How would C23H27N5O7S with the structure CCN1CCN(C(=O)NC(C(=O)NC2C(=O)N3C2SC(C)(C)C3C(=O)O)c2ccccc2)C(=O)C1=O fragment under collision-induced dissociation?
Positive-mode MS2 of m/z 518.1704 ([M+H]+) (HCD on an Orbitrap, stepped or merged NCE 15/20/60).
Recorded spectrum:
above 30% of base peak:
143.0813 [C6H11N2O2+]
5-30%:
160.0425 [C6H10NO2S+]	115.0500 [C4H7N2O2+]	114.0370 [C5H8NS+]
below 5%:
274.1191 [C14H16N3O3+]	132.0442 [C8H6NO+]	70.0285 [C3H4NO+]
